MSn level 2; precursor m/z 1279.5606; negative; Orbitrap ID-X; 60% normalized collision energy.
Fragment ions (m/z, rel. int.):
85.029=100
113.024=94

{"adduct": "[M-H]-", "formula": "C59H92O30", "precursor_ion": "C59H91O30-", "fragments": "113.024 C5H5O3-; 85.029 C4H5O2-", "diagnostic_ions": "113.024 = hexuronic-acid or hexose ring fragment", "class": "Prenol lipids / Terpene glycosides", "smiles": "CC1OC(OC(=O)C23CCC4(C)C(=CCC5C6(C)CC(O)C(OC7OC(C(=O)O)C(O)C(O)C7O)C(C)(C(=O)O)C6CCC54C)C2CC(C)(C)CC3O)C(OC2OC(C)C(O)C(OC3OCC(O)(CO)C3OC3OC(CO)C(O)C(O)C3O)C2O)C(O)C1O"}
